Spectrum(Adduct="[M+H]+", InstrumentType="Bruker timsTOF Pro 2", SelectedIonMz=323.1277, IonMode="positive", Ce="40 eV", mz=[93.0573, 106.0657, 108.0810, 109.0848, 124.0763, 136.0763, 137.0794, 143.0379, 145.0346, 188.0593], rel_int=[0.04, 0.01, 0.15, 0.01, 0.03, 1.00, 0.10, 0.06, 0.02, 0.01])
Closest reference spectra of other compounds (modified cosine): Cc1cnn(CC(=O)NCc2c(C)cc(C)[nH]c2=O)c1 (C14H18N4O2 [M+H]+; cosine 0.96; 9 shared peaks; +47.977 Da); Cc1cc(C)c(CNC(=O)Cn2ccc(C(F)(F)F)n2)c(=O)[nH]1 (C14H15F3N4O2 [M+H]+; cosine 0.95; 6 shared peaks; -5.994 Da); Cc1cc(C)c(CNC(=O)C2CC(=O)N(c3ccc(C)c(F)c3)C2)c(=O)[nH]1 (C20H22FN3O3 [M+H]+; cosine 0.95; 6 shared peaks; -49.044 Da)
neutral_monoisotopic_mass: 322.1197
Possible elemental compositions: C8H18F4N6OS (+1.6 ppm), C15H19ClN4O2 (+2.4 ppm), C14H27O2PS2 (+4.4 ppm), C9H20F2N2O8 (+5.1 ppm), C12H20ClF5N2 (-9.6 ppm); 58 CHNOPSFCl formulas within 10 ppm
Molecular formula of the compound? C15H19ClN4O2
What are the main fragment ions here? 143.0379 C6H8ClN2+, 136.0763 C8H10NO+, 108.0810 C7H10N+
Canonical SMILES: Cc1cc(C)c(CNC(=O)Cn2nc(C)c(Cl)c2C)c(=O)[nH]1
